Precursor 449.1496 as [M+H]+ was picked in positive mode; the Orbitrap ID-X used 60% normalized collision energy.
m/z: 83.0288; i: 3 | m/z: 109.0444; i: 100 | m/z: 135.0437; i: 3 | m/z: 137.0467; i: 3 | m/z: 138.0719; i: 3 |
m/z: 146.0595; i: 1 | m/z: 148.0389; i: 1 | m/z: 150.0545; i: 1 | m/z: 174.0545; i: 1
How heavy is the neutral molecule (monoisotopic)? 448.1435
Provide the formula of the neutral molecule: C25H21FN2O5
What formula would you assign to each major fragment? 137.0467 C7H7NO2+; 135.0437 C8H7O2+; 109.0444 C7H6F+
Peaks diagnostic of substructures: 109.0444 = fluorobenzyl
Anyone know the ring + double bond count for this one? 16
Candidate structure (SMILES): c1cc(OCC(=O)Nc2ccc3c(c2)OCO3)c2c(c1)C(=O)N(Cc1ccc(F)cc1)CC2
